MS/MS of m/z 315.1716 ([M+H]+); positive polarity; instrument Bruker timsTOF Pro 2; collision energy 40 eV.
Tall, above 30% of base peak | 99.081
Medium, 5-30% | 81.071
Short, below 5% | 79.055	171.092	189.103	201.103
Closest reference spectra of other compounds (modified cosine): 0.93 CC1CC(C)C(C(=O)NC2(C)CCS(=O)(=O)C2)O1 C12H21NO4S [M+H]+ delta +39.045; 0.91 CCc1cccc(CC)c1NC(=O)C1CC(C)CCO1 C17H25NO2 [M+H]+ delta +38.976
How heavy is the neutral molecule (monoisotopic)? 314.1630
Which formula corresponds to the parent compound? C18H22N2O3
What's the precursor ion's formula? C18H23N2O3+
Proposed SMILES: C1COCC(C)(C(=O)N2CCOC(c3cccc(C#N)c3)C2)C1
What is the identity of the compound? 3-[4-(3-methyloxane-3-carbonyl)morpholin-2-yl]benzonitrile
